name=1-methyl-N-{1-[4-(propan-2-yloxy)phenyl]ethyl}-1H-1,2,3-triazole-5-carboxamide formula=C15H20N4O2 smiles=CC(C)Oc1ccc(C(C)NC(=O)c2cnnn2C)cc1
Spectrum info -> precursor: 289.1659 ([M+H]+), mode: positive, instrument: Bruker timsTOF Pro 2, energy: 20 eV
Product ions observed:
          Product m/z    relative abundance
               84.056                     4
              121.065                    10
              127.062                   100
              163.112                     6
              247.119                     2
              289.166                    18
CCS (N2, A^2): 179.8
